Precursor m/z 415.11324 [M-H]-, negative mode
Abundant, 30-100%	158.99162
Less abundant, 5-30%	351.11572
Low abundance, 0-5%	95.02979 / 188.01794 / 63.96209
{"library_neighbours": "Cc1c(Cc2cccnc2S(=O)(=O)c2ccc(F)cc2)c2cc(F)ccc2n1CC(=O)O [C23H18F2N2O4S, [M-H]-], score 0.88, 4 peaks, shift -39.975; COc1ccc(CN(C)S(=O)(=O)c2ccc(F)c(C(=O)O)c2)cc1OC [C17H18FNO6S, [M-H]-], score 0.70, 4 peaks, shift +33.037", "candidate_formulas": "C21H21FN2O4S (-0.2 ppm), C11H17ClF4N10O (-1.5 ppm), C16H21F5N2O3S (+2.9 ppm), C19H27Cl2N2O2P (+4.3 ppm); 112 CHNOPSFCl formulas within 5 ppm", "formula": "C21H21FN2O4S", "groups": "carboxylic acid; sulfonamide; benzene ring; indole; aryl fluoride", "smiles": "CN(C1CCc2c(CC(=O)O)c3ccccc3n2C1)S(=O)(=O)c1ccc(F)cc1", "instrument": "Orbitrap ID-X", "collision_energy": "NCE 30%"}
